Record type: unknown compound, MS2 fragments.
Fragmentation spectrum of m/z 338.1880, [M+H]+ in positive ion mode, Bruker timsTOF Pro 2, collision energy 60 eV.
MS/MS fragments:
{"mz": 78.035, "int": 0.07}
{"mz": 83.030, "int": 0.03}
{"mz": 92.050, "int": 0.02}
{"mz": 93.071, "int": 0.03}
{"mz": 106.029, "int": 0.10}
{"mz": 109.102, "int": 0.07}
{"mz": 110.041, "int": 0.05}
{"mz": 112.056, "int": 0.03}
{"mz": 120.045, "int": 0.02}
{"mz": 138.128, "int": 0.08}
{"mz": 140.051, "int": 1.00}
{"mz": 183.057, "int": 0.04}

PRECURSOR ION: C17H25FN3O3+
FORMULA: C17H24FN3O3
SMILES: COc1ccnc(CNC(=O)N2CCC3(O)CCCCC3C2)c1F
